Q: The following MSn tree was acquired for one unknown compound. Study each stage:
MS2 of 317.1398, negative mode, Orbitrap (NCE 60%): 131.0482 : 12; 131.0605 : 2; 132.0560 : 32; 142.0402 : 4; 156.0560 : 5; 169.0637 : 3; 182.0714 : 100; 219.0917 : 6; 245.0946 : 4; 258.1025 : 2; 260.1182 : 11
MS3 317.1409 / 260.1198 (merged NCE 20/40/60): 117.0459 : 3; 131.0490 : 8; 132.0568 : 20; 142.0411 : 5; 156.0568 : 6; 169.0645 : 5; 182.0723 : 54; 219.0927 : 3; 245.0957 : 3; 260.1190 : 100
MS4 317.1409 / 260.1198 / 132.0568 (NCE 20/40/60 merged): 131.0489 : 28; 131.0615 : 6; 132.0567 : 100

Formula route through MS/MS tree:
C19H17N4O-, minus C2H3NO gives C17H14N3-, minus C10H8 gives C7H6N3-
Question: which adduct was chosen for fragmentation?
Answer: [M-H]-
Question: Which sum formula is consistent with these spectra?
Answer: C19H18N4O
Question: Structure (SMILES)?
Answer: CNC(=O)C1=C(C)Nc2nc3ccccc3n2C1c1ccccc1
